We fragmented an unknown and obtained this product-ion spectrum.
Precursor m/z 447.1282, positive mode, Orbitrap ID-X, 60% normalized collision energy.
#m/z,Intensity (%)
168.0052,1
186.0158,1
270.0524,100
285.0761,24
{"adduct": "[M+H]+", "formula": "C22H22O10", "smiles": "COc1c(OC2OC(CO)C(O)C(O)C2O)cc2oc(-c3ccccc3)cc(=O)c2c1O", "name": "Oroxylin 7-O-glucoside"}
